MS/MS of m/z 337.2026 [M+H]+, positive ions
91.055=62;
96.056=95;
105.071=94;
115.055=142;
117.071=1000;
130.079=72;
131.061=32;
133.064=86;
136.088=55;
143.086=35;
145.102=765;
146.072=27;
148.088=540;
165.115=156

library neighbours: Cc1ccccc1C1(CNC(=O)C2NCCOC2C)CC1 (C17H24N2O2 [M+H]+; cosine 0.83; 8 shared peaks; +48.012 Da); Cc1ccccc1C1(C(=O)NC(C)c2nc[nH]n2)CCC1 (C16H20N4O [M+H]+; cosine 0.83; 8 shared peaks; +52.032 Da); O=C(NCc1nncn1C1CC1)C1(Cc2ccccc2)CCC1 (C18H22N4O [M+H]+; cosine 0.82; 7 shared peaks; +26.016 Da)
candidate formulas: C20H24N4O (+0.9 ppm), C17H33FOS2 (-1.1 ppm), C18H29N2O2P (-4.0 ppm), C14H29ClN4O3 (+7.5 ppm), C12H25FN6O4 (+9.5 ppm); 27 CHNOPSFCl formulas within 10 ppm
formula: C20H24N4O
precursor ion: C20H25N4O+
fragments: 148.088 C8H10N3+, 145.102 C11H13+, 117.071 C9H9+
groups: amide, benzene ring, pyrrolidine
smiles: c1ccc(C)c(C2(C(=O)N3CCCC3c3ccc(N)nn3)CCC2)c1
instrument: Bruker timsTOF Pro 2
collision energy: 40 eV
ccs: 180.1
